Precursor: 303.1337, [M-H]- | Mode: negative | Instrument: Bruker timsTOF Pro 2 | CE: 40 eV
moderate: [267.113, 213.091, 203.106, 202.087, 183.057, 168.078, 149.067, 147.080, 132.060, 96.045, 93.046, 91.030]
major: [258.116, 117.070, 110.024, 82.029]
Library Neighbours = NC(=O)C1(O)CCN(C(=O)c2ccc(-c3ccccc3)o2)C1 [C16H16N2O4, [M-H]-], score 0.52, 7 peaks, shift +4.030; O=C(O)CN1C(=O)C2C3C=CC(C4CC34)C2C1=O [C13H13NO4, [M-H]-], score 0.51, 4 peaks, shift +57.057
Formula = C16H20N2O4
Fragments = 202.087 C12H12NO2-, 132.060 C9H8O-, 117.070 C9H9-, 110.024 C5H4NO2-, 82.029 C4H4NO-
Groups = amide; alcohol; methoxy; benzene ring; pyrrolidine
Smiles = COc1cccc(C2(C(=O)N3CCC(O)(C(N)=O)C3)CC2)c1
